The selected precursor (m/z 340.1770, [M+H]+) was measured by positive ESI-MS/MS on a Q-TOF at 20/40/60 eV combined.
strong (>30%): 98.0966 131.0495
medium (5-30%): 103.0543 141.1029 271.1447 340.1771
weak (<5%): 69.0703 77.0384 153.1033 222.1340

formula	C18H21N5O2
name	N-[(1-benzofuran-3-yl)methyl]-4-[(4H-1,2,4-triazol-4-yl)methyl]piperidine-1-carboxamide
smiles	n1cn(CC2CCN(C(=O)NCc3coc4ccccc34)CC2)cn1
